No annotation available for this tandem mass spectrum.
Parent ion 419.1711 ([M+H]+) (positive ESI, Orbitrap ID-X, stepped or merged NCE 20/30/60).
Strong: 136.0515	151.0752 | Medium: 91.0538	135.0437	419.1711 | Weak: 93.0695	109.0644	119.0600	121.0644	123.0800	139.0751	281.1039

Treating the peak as [M+H]+ leaves a neutral of 419.1711 - 1.0073 = 418.1638 Da.
Only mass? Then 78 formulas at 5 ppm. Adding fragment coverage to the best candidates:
C13H20F2N10O4 +0.3 ppm, 100%
C23H22N4O4 -0.7 ppm, 100%
C18H23ClN8O2 +1.4 ppm, 100%
Tie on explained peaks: C23H22N4O4 vs C13H20F2N10O4. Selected C23H22N4O4 at -0.7 ppm, RDBE 15.
Consistent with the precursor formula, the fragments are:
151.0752 C9H11O2+, loss of C14H12N4O2
135.0437 C8H7O2+, loss of C15H16N4O2
91.0538 C7H7+, loss of C16H16N4O4; benzyl/tropylium
The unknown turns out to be N-[(2,3-DIMETHOXYPHENYL)METHYL]-3-[5-(4-METHOXYPHENYL)-1,3,4-OXADIAZOL-2-YL]PYRIDIN-2-AMINE; its formula is C23H22N4O4 and its SMILES is COc1ccc(-c2nnc(-c3cccnc3NCc3cccc(OC)c3OC)o2)cc1.
